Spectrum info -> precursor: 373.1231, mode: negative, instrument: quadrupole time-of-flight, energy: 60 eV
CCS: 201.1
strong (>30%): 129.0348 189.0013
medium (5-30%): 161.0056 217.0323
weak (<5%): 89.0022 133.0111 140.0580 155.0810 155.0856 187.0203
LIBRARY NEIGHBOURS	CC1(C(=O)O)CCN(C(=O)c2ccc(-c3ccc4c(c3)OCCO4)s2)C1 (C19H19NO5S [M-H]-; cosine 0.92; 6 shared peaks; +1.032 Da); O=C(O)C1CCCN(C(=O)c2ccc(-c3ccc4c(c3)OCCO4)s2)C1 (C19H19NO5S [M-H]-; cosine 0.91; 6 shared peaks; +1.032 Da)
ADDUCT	[M-H]-
NEUTRAL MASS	374.1300
FORMULA	C19H22N2O4S
SMILES	CCCNC(=O)C(C)NC(=O)c1ccc(-c2ccc3c(c2)OCCO3)s1
